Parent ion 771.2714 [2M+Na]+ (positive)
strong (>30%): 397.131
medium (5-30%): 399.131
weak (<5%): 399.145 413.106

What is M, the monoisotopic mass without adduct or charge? 374.1413. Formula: C18H22N4O3S. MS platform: Bruker timsTOF Pro 2. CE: 20 eV. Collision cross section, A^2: 275.8.
